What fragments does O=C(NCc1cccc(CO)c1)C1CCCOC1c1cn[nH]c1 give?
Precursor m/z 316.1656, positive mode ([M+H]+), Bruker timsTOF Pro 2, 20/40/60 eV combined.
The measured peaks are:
mzs: [77.0388, 105.0703, 121.0664, 146.0604, 153.1026, 171.0918, 298.1554]
intensities: [9.2, 41.3, 13.7, 12.6, 15.8, 24.0, 100.0]
ann: ["C6H5+", "C8H9+", "C8H9O+", "C9H8NO+", "C8H13N2O+", null, "C17H20N3O2+"]
